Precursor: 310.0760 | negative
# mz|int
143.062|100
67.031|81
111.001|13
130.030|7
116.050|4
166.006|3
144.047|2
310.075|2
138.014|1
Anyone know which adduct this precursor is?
[M-H]-
Elemental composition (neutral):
C17H14ClN3O
Formula, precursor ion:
C17H13ClN3O-
Major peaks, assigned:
143.062 C9H7N2-; 130.030 C8H4NO-; 116.050 C8H6N-; 111.001 C6H4Cl-; 67.031 C3H3N2-
To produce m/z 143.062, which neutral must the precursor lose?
C8H6ClNO
Structural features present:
amide; benzene ring; pyrazole; aryl chloride
Structure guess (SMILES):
O=C(NCc1ccc(Cl)cc1)c1cccc(-n2cccn2)c1
Instrument:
Bruker timsTOF Pro 2
Collision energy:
40 eV
CCS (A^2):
178.5
